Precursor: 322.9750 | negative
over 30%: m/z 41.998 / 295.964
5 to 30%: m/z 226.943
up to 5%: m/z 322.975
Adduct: [M-H]-
Formula: C9H8BrF3N4O
Fragments: 295.964 C8H6BrF3N3O-; 226.943 C5H3BrF3N2-; 41.998 CNO-
Diagnostic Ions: 41.998 = cyanate
Smiles: Cc1c(Br)c(C(F)(F)F)nn1CC(=O)NCC#N
Instrument: Orbitrap ID-X
Collision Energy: NCE 30
